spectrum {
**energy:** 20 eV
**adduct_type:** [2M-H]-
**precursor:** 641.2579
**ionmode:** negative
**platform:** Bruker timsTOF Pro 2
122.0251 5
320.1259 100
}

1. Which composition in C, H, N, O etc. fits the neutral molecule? C15H19N3O5
2. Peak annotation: 320.1259 C15H18N3O5-; 122.0251 C6H4NO2-
3. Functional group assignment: carboxylic acid, amide, methoxy, pyridine, pyrrolidine
4. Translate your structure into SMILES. CNC(=O)C1(COC)CCCN1C(=O)c1ccc(C(=O)O)nc1
